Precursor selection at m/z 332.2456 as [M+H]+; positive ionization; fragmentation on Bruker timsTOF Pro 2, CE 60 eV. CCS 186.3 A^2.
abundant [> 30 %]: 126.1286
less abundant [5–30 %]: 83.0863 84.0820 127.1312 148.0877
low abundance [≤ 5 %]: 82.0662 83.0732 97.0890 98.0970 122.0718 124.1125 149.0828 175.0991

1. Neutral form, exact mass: 331.2372
2. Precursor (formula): C18H30N5O+
3. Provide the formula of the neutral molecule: C18H29N5O
4. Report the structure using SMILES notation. CCC1CCCN(CCC(=O)N2CCN(c3ncccn3)CC2)C1
